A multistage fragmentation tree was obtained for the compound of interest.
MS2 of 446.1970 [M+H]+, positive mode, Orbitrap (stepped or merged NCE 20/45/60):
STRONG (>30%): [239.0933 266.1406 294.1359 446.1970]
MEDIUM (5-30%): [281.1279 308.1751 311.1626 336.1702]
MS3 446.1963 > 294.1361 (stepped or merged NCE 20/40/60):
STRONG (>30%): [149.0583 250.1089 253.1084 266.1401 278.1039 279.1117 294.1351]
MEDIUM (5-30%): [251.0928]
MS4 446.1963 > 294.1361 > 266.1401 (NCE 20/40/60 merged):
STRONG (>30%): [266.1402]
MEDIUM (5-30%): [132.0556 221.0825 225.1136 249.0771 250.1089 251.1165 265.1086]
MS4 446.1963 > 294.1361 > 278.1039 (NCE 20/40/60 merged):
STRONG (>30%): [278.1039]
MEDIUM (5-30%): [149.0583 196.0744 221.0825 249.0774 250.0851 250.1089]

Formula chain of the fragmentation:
C20H28N7O3S+ -(C4H12N2O2S)-> C16H16N5O+ -(CO)-> C15H16N5+
C20H28N7O3S+ -(C4H12N2O2S)-> C16H16N5O+ -(CH4)-> C15H12N5O+
{"formula": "C20H27N7O3S", "smiles": "CCS(=O)(=O)N1CCN(c2ccc(Nc3ncc(C(N)=O)c(NC4CC4)n3)cc2)CC1", "name": "Cerdulatinib"}
